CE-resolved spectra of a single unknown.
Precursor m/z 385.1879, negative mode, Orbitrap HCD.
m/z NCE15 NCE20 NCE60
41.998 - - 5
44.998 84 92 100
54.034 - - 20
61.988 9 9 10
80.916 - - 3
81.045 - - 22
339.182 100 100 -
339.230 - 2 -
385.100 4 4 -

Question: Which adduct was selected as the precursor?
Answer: [M+HCOO]-
Question: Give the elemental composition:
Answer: C19H24N4O2
Question: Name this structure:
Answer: 1-METHYL-N-{[1-(3-METHYLBUTANOYL)-2,3-DIHYDRO-1H-INDOL-5-YL]METHYL}-1H-PYRAZOLE-5-CARBOXAMIDE
Question: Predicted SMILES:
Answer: CC(C)CC(=O)N1CCc2cc(CNC(=O)c3ccnn3C)ccc21
